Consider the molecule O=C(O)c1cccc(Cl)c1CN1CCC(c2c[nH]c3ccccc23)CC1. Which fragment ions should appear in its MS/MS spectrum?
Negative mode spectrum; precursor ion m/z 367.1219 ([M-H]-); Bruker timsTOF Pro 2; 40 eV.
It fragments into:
S [>30%]:
323.1320 [C20H20ClN2-]	142.0661 [C10H8N-]
M [5-30%]:
197.1085 [C13H13N2-]	259.1236 [C18H15N2-]	211.1253
W [<5%]:
168.0802	167.0599
